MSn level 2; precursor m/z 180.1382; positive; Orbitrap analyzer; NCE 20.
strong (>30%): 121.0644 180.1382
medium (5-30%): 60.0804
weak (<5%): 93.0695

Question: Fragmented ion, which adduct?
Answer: [M]+
Question: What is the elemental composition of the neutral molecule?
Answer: C11H18NO+
Question: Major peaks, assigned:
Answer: 121.0644 C8H9O+; 60.0804 C3H10N+
Question: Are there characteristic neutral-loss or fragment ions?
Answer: 60.0804 = protonated trimethylamine
Question: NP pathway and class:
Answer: Alkaloids > Tyrosine alkaloids
Question: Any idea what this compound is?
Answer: Candicine
Question: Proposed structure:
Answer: C[N+](C)(C)CCc1ccc(O)cc1
Question: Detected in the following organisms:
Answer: Zanthoxylum rhoifolium, Zanthoxylum martinicense
